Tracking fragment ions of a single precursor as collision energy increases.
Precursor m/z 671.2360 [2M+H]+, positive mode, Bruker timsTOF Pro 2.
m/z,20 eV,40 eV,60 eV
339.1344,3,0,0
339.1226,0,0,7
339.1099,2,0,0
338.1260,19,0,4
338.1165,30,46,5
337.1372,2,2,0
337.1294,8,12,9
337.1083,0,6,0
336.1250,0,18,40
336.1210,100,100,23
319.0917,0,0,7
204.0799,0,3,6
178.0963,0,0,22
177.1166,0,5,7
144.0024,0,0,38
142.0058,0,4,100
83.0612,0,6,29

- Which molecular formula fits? C15H18ClN5O2
- Predicted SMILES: Cn1cc(Cl)cc1C(=O)NC1CCC(=O)NC1c1cncn1C
